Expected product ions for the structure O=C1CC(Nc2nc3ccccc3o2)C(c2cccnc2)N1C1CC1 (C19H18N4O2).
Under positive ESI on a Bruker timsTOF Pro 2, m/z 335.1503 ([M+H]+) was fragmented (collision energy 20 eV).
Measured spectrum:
201.103	1.00 C12H13N2O+;
173.108	0.21 C11H13N2+;
135.056	0.21 C7H7N2O+;
118.066	0.02 C8H8N+
Collision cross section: 185.1
